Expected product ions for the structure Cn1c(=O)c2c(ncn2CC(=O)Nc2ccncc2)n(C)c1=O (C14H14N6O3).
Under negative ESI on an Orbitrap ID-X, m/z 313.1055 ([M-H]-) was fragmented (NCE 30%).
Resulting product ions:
136.0510(19) / 179.0566(100) (C7H7N4O2-) / 193.0721(6) (C8H9N4O2-) / 219.0522(2) (C9H7N4O3-) / 313.1047(26) (C14H13N6O3-)
